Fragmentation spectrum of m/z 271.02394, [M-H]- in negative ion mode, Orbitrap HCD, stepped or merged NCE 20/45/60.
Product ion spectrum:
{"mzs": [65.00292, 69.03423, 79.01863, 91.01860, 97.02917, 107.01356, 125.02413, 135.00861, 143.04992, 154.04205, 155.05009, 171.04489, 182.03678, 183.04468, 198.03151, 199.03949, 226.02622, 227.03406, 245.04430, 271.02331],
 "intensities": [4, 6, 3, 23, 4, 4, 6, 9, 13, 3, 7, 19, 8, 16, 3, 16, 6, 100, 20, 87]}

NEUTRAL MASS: 272.0321
FORMULA: C14H8O6
NEUTRAL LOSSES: CO2 (carbon dioxide) to 227.03406
SMILES: c1cc2oc3cc(C(=O)O)cc(O)c3c(=O)c2cc1O
